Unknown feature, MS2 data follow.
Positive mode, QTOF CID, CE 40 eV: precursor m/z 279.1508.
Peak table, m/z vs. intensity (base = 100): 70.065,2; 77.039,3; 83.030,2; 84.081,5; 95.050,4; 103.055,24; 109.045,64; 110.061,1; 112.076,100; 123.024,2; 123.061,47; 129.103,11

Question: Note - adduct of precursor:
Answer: [M+H]+
Question: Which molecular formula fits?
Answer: C15H19FN2O2
Question: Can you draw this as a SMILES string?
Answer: C(Cc1ccc(F)cc1)C(=O)NCC1(C)CCC(=O)N1
